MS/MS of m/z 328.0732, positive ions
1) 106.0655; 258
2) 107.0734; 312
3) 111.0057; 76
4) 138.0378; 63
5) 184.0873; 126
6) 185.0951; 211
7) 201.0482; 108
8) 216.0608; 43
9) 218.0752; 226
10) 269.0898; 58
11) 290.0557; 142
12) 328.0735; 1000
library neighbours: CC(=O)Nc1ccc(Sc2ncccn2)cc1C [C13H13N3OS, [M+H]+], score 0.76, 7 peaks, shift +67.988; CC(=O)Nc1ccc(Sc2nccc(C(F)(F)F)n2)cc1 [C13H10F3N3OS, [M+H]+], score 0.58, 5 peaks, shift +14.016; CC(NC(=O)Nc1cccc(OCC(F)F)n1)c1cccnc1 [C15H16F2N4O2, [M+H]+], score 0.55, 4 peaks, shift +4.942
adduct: [M+H]+
formula: C14H12F3N3OS
fragments: 290.0557 C14H10F2N3S+; 218.0752 C11H12N3S+; 201.0482 C11H9N2S+; 111.0057 C3H2F3O+; 107.0734 C7H9N+; 106.0655 C7H8N+
groups: amide, benzene ring, pyrimidine, trifluoromethyl
smiles: Cc1cc(Sc2ncccn2)ccc1NC(=O)CC(F)(F)F
instrument: Bruker timsTOF Pro 2
collision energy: 20/40/60 eV combined
ccs: 171.9
